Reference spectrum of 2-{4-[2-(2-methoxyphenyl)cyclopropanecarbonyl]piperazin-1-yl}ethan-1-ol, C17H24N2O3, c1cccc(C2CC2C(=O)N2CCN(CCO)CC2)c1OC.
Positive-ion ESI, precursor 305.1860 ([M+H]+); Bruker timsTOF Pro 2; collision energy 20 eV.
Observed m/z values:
113.108 ... 119 [C6H13N2+];
129.103 ... 24 [C6H13N2O+];
131.118 ... 582 [C6H15N2O+];
147.081 ... 148 [C10H11O+];
157.098 ... 25 [C7H13N2O2+];
160.052 ... 142 [C10H8O2+];
175.076 ... 1000 [C11H11O2+];
219.102 ... 49;
262.144 ... 73 [C15H20NO3+];
305.186 ... 928 [C17H25N2O3+]
Ion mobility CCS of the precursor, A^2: 174.2
